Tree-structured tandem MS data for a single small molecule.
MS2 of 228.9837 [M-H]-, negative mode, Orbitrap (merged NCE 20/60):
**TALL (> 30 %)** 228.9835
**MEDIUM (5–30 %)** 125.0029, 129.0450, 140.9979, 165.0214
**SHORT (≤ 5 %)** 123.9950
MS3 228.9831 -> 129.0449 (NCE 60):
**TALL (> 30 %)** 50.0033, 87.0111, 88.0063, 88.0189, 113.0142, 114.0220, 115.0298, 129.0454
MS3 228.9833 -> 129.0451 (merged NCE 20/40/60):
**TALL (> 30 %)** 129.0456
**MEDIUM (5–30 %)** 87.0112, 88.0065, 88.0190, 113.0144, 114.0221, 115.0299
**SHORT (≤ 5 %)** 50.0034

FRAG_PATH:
C8H6ClN2O2S- -(ClHO2S)-> C8H5N2-
C8H6ClN2O2S- -(ClHO2S)-> C8H5N2-
{"formula": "C8H7ClN2O2S", "smiles": "CC1=NS(=O)(=O)c2cc(Cl)ccc2N1", "name": "diazoxide"}
